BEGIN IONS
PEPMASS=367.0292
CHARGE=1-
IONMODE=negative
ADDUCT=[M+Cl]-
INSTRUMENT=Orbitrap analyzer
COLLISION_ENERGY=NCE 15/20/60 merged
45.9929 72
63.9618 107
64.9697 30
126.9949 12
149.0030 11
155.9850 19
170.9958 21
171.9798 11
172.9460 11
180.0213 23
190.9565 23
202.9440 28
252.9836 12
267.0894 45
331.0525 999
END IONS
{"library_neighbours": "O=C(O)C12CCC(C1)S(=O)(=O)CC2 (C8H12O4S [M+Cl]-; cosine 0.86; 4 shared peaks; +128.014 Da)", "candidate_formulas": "C13H17ClN2O4S (+0.1 ppm), C7H9F5N8S (+2.1 ppm), C11H16N4O4S2 (-4.5 ppm), C15H18Cl2O4 (+4.8 ppm); 52 CHNOPSFCl formulas within 5 ppm", "formula": "C13H17ClN2O4S", "smiles": "N(C1CCC(C)CC1)S(=O)(=O)c1ccc(Cl)c([N+](=O)[O-])c1"}
